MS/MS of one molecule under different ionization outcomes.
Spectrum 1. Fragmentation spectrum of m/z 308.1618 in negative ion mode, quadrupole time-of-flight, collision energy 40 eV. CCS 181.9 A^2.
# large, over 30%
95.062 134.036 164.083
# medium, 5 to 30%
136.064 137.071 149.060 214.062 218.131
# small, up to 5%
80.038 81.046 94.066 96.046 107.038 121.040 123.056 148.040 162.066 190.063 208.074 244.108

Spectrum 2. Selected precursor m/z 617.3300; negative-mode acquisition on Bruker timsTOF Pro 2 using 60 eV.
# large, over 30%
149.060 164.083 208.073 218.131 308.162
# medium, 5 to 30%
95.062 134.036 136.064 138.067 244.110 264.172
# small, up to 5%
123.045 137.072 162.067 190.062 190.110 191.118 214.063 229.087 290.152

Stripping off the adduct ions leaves 309.1691 from 308.1618 as [M-H]-, 309.1686 from 617.3300 as [2M-H]-.
FORMULA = C15H23N3O4
FRAGMENTS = from the [2M-H]- precursor, 308.162 C15H22N3O4-, 218.131 C12H16N3O-, 208.073 C9H10N3O3-, 164.083 C8H10N3O-, 149.060 C9H9O2-
SMILES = CCOC1CC(NC(=O)c2cn(C)nc2C)(C(=O)O)C1(C)C
NAME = 1-(1,3-dimethyl-1H-pyrazole-4-amido)-3-ethoxy-2,2-dimethylcyclobutane-1-carboxylic acid
